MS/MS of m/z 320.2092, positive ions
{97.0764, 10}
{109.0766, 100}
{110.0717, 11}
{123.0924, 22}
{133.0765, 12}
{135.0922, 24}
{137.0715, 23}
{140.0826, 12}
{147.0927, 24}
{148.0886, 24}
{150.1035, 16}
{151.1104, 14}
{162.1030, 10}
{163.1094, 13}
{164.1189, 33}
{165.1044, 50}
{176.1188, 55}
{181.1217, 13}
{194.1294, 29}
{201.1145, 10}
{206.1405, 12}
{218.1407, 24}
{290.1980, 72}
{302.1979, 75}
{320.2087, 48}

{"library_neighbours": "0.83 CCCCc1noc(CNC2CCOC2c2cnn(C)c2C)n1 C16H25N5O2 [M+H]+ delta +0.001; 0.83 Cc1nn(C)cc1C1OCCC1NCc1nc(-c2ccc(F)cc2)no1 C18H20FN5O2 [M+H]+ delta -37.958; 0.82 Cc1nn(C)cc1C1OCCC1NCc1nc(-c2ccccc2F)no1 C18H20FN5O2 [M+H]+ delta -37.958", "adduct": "[M+H]+", "neutral_mass": "319.2008", "formula": "C16H25N5O2", "fragments": "302.1979 C16H24N5O+; 290.1980 C15H24N5O+; 194.1294 C10H16N3O+; 176.1188 C10H14N3+; 165.1044 C9H13N2O+; 164.1189 C9H14N3+; 135.0922 C8H11N2+; 109.0766 C6H9N2+", "neutral_losses": "H2O (water) to 302.1979, CH2O (formaldehyde) to 290.1980", "groups": "secondary amine, pyrazole", "smiles": "CCCCc1nc(CNC2CCOC2c2cnn(C)c2C)no1", "name": "(2R,3S)-N-[(5-butyl-1,2,4-oxadiazol-3-yl)methyl]-2-(1,5-dimethyl-1H-pyrazol-4-yl)oxolan-3-amine", "instrument": "Bruker timsTOF Pro 2", "collision_energy": "stepped 20/40/60 eV", "ccs": "181.1"}
